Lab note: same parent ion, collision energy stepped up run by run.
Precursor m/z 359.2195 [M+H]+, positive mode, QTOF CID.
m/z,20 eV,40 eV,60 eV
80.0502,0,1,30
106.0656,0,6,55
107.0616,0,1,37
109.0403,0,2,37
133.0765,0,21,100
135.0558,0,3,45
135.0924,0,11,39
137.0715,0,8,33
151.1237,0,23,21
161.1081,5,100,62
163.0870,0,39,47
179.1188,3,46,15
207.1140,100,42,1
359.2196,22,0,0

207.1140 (C11H15N2O2+) dominates at low energy and 133.0765 (C8H9N2+) at high energy.
Q: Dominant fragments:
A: 207.1140 C11H15N2O2+, 179.1188 C10H15N2O+, 163.0870 C9H11N2O+, 161.1081 C10H13N2+, 151.1237 C9H15N2+, 137.0715 C7H9N2O+, 135.0924 C8H11N2+, 135.0558 C7H7N2O+
Q: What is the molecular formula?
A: C18H26N6O2
Q: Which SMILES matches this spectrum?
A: CCn1cc(C(=O)N2CCCC(n3cncn3)C2)c(C2CCOCC2)n1
